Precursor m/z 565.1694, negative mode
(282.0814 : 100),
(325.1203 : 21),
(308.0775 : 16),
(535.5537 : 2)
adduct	[2M-H]-
formula	C13H17NO4S
rdbe	6
instrument	Bruker timsTOF Pro 2
collision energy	60 eV
ccs	247.3
